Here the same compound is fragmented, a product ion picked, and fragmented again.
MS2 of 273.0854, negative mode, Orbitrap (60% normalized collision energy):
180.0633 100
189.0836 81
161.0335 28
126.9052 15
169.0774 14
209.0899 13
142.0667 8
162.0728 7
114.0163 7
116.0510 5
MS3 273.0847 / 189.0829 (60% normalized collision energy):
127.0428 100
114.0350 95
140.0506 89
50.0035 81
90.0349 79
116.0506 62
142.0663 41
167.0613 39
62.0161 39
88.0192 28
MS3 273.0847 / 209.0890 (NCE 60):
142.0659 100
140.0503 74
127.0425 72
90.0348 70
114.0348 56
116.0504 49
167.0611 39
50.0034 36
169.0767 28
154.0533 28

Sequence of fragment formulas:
C12H12F3N2O2-, minus CH2F2O2 gives C11H10FN2-
C12H12F3N2O2-, minus CHFO2 gives C11H11F2N2-
adduct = [M-H]-
formula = C12H13F3N2O2
smiles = O=C(O)C1CCN(c2ccc(C(F)(F)F)cn2)CC1
